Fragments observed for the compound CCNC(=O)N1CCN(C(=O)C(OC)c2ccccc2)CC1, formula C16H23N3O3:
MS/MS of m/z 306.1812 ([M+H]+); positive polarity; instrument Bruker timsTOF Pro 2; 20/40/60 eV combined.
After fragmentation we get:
70.0662 5
71.0614 10
77.0394 3
79.0549 4
85.0767 8
91.0549 22
105.0703 15
106.0658 7
121.0652 6
132.0816 10
160.1007 3
175.1235 35
203.1186 100
229.0976 4
246.1607 90
274.1558 29
Collision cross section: 171.2
